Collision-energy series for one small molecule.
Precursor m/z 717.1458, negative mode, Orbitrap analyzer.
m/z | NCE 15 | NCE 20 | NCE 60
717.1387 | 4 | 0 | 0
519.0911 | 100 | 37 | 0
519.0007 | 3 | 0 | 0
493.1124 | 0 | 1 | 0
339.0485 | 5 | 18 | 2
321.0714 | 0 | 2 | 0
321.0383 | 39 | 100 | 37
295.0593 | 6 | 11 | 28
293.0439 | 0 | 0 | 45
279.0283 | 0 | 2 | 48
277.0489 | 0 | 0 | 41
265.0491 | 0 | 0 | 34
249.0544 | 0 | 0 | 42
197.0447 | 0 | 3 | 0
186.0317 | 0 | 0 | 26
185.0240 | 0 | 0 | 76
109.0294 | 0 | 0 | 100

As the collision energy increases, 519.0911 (C27H19O11-) gives way to 109.0294 (C6H5O2-) as the dominant ion.
Which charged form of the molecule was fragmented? [M-H]-. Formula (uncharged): C36H30O16. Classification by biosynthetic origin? Shikimates and Phenylpropanoids / Lignans / Neolignans. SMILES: O=C(C=Cc1ccc(O)c2c1C(C(=O)OC(Cc1ccc(O)c(O)c1)C(=O)O)C(c1ccc(O)c(O)c1)O2)OC(Cc1ccc(O)c(O)c1)C(=O)O. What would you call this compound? Salvianolic acid B.
